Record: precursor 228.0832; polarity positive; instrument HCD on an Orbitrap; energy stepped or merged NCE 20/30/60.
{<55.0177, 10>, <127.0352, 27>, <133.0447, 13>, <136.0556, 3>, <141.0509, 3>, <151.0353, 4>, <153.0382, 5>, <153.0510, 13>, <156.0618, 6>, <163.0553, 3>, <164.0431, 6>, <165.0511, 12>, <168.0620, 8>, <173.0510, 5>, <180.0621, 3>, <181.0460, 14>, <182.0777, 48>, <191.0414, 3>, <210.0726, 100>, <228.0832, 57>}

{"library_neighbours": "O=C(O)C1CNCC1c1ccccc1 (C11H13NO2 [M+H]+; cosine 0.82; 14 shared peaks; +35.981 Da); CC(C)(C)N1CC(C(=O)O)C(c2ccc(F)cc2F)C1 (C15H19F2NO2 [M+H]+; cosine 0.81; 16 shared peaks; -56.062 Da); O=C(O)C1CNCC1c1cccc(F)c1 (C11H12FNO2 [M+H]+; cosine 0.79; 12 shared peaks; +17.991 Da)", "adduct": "[M+H]+", "formula": "C11H11F2NO2", "fragments": "210.0726 C11H10F2NO+; 182.0777 C10H10F2N+; 181.0460 C10H7F2O+; 165.0511 C10H7F2+; 153.0510 C9H7F2+; 133.0447 C9H6F+; 127.0352 C7H5F2+; 55.0177 C3H3O+", "smiles": "O=C(O)C1CNCC1c1ccc(F)cc1F", "name": "(3S,4R)-4-(2,4-DIFLUOROPHENYL)PYRROLIDINE-3-CARBOXYLIC ACID"}
